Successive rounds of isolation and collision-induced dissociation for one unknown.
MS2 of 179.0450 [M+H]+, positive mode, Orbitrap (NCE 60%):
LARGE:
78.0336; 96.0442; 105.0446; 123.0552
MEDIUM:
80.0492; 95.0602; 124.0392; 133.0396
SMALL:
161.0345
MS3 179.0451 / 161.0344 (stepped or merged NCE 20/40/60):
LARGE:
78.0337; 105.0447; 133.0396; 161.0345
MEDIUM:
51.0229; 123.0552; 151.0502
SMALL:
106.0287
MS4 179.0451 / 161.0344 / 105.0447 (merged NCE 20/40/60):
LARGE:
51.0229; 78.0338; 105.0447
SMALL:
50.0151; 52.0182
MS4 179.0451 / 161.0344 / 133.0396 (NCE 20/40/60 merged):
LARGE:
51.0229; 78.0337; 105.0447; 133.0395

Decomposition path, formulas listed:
C8H7N2O3+, minus H2O gives C8H5N2O2+, minus C2O2 gives C6H5N2+
C8H7N2O3+, minus H2O gives C8H5N2O2+, minus CO gives C7H5N2O+
Q: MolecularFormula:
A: C8H6N2O3
Q: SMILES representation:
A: O=C(O)c1ccnc2c1CC(=O)N2
